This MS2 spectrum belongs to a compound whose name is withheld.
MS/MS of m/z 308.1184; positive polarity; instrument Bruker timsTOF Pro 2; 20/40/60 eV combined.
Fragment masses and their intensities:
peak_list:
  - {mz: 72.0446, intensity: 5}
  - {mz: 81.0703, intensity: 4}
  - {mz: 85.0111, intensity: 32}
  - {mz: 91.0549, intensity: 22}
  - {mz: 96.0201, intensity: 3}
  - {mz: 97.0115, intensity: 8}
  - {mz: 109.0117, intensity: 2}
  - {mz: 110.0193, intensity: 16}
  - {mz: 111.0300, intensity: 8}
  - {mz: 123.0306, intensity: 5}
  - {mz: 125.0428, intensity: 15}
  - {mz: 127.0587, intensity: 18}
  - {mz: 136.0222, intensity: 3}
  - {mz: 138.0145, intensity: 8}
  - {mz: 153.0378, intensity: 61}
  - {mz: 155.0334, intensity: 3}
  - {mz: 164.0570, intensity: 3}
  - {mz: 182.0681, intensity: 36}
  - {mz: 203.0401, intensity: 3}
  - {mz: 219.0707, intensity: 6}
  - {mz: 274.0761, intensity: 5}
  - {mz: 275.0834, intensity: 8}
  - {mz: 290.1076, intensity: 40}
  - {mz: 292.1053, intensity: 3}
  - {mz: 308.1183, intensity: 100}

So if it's [M+H]+, the molecule itself is 308.1184 - 1.0073 = 307.1111 Da.
There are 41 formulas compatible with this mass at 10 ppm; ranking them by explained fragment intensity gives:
C13H17N5O2S +2.7 ppm, 98%
C11H22N3O3PS -2.7 ppm, 97%
C12H21NO6S +7.1 ppm, 97%
Formula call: C13H17N5O2S | +2.7 ppm | RDBE 8
Breaking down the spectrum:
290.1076 C13H16N5OS+, loss of water (H2O)
182.0681 C6H8N5O2+, loss of C7H10S
153.0378 C8H9OS+, loss of C5H9N5O
127.0587 C7H11S+, loss of C6H7N5O2
85.0111 C4H5S+, loss of C9H13N5O2
Here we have N-{1-[(methylcarbamoyl)methyl]-1H-1,2,4-triazol-3-yl}-5-(propan-2-yl)thiophene-2-carboxamide, C13H17N5O2S, whose SMILES is CNC(=O)Cn1cnc(NC(=O)c2ccc(C(C)C)s2)n1.
